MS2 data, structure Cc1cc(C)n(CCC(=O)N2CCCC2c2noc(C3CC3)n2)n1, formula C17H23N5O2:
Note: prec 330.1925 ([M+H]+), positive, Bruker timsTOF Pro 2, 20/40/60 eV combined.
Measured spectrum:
151.0871   1.000 <C8H11N2O+>
97.0764   0.759 <C5H9N2+>
70.0651   0.523 <C4H8N+>
234.1242   0.462 <C12H16N3O2+>
330.1930   0.283 <C17H24N5O2+>
124.0760   0.248 <C7H10NO+>
109.0764   0.058 <C6H9N2+>
163.0872   0.054 <C9H11N2O+>
107.0534   0.044
134.0479   0.024
Collision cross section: 182.5
